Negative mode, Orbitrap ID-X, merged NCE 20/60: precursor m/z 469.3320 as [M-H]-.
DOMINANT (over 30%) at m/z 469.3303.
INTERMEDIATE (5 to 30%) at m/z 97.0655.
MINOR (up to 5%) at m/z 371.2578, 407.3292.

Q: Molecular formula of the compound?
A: C30H46O4
Q: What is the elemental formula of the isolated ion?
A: C30H45O4-
Q: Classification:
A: Lipids and lipid-like molecules > Prenol lipids > Triterpenoids
Q: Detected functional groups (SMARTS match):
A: carboxylic acid, ketone, alcohol, steroid-type tetracycle
Q: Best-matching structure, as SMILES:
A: CC(=CCCC(CO)C1CCC2(C)C3=C(CCC12C)C1(C)CCC(=O)C(C)(C)C1CC3)C(=O)O
